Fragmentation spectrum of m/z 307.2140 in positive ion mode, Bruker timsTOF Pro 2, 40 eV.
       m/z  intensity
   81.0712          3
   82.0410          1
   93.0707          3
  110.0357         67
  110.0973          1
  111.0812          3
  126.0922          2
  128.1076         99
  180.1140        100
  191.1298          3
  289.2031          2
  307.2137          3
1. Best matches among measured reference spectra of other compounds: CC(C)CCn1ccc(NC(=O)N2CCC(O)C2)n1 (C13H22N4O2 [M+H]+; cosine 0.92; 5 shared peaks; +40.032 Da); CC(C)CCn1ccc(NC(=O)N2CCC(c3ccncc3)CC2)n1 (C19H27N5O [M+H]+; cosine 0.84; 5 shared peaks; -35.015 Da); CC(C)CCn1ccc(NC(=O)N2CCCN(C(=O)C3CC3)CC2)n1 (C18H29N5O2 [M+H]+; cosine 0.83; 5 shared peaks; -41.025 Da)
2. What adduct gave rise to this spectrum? [M+H]+
3. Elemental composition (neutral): C16H26N4O2
4. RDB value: 6
5. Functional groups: urea; pyrrolidine; pyrazole
6. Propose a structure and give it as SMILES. CC(C)CCn1ccc(NC(=O)N2CCC3(CCOC3)C2)n1
